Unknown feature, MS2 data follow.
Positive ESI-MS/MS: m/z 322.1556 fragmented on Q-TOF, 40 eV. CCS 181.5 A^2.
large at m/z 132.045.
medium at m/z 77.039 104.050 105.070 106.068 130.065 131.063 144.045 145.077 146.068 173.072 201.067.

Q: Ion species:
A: [M+H]+
Q: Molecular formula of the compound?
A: C19H19N3O2
Q: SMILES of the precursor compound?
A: C(Nc1ccccc1C(=O)NCc1ccc(C)cc1)c1ccon1
